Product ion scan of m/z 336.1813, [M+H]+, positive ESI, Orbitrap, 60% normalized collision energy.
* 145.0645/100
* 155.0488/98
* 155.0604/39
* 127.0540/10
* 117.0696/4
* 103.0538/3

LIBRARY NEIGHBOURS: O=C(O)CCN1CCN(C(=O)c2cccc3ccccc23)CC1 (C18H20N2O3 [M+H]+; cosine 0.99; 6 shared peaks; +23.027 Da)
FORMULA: C19H21N5O
SMILES: Cc1nnc(N2CCN(C(=O)c3cccc4ccccc34)CC2)n1C
